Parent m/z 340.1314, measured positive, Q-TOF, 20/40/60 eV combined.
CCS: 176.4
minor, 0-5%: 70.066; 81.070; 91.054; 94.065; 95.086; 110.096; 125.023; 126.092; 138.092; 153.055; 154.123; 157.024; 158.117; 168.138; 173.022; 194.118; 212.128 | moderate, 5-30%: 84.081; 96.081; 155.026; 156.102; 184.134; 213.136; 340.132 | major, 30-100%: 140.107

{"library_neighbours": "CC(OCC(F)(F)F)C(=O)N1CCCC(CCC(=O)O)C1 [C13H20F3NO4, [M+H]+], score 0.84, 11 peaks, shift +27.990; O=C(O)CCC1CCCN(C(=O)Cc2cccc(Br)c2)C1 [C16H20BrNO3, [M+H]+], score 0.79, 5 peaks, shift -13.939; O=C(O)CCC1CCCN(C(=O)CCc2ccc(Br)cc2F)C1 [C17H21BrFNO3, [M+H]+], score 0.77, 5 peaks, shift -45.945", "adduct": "[M+H]+", "neutral_mass": "339.1237", "formula": "C17H22ClNO4", "name": "3-{1-[2-(2-chlorophenoxy)propanoyl]piperidin-3-yl}propanoic acid", "smiles": "CC(Oc1ccccc1Cl)C(=O)N1CCCC(CCC(=O)O)C1"}
